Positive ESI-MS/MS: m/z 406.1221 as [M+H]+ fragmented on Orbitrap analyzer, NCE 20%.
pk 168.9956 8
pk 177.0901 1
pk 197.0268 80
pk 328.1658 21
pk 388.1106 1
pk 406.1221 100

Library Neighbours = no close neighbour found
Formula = C22H19N3O3S
Smiles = CCS(=O)(=O)c1ccccc1C(=O)Nc1ccccc1-c1nc2ccccc2[nH]1
